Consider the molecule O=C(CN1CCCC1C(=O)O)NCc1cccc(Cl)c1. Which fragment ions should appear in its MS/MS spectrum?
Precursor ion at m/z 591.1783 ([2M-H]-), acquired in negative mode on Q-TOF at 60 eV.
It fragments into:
125.0164;0.05[C7H6Cl-] 126.0569;0.26[C6H8NO2-] 166.0057;0.11[C8H5ClNO-] 215.1173;0.07[C13H15N2O-] 223.0646;0.30[C11H12ClN2O-] 251.0853;0.14 251.0953;0.84[C13H16ClN2O-] 277.0744;0.91[C14H14ClN2O2-] 295.0860;1.00[C14H16ClN2O3-]
